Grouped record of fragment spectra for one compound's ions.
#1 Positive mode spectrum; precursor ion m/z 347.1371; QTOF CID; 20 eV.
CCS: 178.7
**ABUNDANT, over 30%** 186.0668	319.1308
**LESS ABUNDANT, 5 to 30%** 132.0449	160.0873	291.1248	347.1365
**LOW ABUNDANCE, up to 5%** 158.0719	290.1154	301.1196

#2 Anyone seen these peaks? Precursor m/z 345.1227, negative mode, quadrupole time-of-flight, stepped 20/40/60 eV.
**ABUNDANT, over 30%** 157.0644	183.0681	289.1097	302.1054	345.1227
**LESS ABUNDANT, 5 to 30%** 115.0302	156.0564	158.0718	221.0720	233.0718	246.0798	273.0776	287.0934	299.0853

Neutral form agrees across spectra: 346.1298 from 347.1371 as [M+H]+, 346.1300 from 345.1227 as [M-H]-.
Q: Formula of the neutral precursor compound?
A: C17H14N8O
Q: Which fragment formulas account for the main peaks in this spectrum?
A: from the [M+H]+ precursor, 186.0668 C10H8N3O+; 160.0873 C9H10N3+
Q: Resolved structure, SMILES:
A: Cc1nc(-c2cccc(C(=O)Nc3cccc(-c4nnn[nH]4)c3)c2)n[nH]1
